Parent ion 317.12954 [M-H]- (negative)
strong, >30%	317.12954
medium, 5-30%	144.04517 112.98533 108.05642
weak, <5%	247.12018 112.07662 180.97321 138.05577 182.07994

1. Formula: C20H18N2O2
2. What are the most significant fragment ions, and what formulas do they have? 144.04517 C9H6NO-
3. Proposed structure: CC1Cc2ccccc2C1NC(=O)c1c[nH]c(=O)c2ccccc12
4. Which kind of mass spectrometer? Orbitrap ID-X
5. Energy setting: NCE 20%
